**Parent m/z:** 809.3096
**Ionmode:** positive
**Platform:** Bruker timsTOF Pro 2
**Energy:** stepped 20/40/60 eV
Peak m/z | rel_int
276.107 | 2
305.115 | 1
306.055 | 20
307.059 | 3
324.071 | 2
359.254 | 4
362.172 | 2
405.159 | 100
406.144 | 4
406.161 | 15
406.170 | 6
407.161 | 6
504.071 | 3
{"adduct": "[2M+H]+", "neutral_mass": "404.1518", "formula": "C19H24N4O4S", "smiles": "O=C(NC1CCS(=O)(=O)C1)c1nc(C(=O)N2CCCCCC2)c2ccccn12", "name": "1-(azepane-1-carbonyl)-N-(1,1-dioxo-1lambda6-thiolan-3-yl)imidazo[1,5-a]pyridine-3-carboxamide"}
